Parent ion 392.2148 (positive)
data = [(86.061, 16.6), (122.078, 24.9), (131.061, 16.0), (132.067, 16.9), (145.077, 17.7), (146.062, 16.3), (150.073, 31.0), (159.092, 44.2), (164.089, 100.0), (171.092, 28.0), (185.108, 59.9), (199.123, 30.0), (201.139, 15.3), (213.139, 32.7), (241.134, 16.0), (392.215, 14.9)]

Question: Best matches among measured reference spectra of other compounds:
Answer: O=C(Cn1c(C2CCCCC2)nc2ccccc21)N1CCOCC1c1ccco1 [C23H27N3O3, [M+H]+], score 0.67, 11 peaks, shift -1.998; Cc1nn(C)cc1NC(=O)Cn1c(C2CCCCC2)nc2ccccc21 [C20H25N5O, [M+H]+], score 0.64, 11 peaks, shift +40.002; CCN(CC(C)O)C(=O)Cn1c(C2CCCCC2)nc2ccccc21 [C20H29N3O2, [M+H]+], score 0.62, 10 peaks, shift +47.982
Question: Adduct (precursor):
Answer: [M+H]+
Question: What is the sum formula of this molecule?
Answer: C21H27F2N3O2
Question: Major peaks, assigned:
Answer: 185.108 C12H13N2+, 164.089 C7H12F2NO+, 159.092 C10H11N2+
Question: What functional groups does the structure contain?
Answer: amide, benzene ring, morpholine, imidazole
Question: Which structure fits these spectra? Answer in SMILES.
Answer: C1CCCC(c2nc3ccccc3n2CC(=O)N2CCOCC2CC(F)F)C1
Question: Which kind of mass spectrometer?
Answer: Bruker timsTOF Pro 2
Question: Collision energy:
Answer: 60 eV
Question: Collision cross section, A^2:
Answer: 190.7
